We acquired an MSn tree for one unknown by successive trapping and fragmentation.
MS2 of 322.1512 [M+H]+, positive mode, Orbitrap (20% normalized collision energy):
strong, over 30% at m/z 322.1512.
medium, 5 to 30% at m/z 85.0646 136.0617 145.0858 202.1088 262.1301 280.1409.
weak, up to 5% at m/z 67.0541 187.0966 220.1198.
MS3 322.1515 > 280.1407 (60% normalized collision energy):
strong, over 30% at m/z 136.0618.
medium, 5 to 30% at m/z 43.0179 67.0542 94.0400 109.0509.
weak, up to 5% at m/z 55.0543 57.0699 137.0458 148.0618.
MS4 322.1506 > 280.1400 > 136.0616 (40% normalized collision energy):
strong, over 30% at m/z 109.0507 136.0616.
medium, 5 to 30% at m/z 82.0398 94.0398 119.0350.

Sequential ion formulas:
C14H20N5O4+ -(C2H2O)-> C12H18N5O3+ -(C7H12O3)-> C5H6N5+
1. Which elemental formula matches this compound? C14H19N5O4
2. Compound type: Imidazopyrimidines / Purines and purine derivatives
3. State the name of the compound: famciclovir
4. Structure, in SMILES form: CC(=O)OCC(CCn1cnc2cnc(N)nc21)COC(C)=O
